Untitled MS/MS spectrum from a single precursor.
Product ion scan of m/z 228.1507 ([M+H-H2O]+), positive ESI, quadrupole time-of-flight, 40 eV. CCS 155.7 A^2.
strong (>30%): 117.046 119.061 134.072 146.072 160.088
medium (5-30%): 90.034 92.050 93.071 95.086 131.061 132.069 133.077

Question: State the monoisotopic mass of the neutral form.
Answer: 245.1528
Question: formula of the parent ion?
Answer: C14H18N3+
Question: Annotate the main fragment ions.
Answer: 160.088 C9H10N3+; 146.072 C8H8N3+; 119.061 C7H7N2+
Question: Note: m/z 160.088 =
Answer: C9H10N3+
Question: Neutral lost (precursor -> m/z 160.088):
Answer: C5H8
Question: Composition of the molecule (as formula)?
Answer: C14H19N3O
Question: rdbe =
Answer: 7
Question: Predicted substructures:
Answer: alcohol; aniline nitrogen; nitrile; pyridine
Question: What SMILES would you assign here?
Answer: Cc1ccnc(N2CCCC(C)(O)CC2)c1C#N
